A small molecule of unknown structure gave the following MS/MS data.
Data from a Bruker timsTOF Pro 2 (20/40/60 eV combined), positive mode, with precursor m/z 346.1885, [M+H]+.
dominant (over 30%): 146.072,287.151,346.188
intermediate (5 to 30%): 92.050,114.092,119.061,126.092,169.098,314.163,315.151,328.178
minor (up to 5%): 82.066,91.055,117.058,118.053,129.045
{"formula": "C17H23N5O3", "smiles": "C(C(=O)N1CCCC1(COC)C(=O)NC)n1nc(C)c2cccnc21", "name": "2-(methoxymethyl)-N-methyl-1-(2-{3-methyl-1H-pyrazolo[3,4-b]pyridin-1-yl}acetyl)pyrrolidine-2-carboxamide"}
